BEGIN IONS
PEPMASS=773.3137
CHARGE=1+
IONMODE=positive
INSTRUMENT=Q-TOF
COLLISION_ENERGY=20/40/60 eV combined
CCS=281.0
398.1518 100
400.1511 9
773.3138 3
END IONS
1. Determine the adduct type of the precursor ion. [2M+Na]+
2. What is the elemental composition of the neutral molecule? C19H25N3O3S
